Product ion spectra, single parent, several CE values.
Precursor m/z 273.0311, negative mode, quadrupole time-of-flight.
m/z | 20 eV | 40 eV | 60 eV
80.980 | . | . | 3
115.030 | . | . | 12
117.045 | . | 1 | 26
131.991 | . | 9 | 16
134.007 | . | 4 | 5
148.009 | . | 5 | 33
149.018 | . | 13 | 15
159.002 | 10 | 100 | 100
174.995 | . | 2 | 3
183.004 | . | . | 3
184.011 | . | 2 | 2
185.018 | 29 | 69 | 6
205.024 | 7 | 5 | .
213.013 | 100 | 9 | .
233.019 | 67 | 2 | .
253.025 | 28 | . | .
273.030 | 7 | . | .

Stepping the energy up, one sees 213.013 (C11H5N2OS-) lose its lead to 159.002 (C8H3N2S-).
ADDUCT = [M-H]-
FRAGMENTS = 253.025 C11H7F2N2OS-, 233.019 C11H6FN2OS-, 213.013 C11H5N2OS-, 185.018 C10H5N2S-, 159.002 C8H3N2S-, 149.018 C7H5N2S-, 148.009 C7H4N2S-, 131.991 C7H2NS-
FORMULA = C11H9F3N2OS
NAME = N-(1,2-benzothiazol-5-yl)-4,4,4-trifluorobutanamide
SMILES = O=C(CCC(F)(F)F)Nc1ccc2sncc2c1
